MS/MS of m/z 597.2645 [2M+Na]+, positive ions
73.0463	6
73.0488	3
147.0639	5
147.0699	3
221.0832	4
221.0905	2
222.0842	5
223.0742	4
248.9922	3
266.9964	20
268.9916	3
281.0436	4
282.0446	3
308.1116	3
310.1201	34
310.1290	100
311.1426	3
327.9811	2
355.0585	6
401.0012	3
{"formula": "C14H17N5O2", "precursor_ion": "C28H34N10NaO4+", "smiles": "NC(=O)C1CCCCN1Cc1nc(-c2cccnc2)no1", "instrument": "Bruker timsTOF Pro 2", "collision_energy": "40 eV", "ccs": "221.7"}
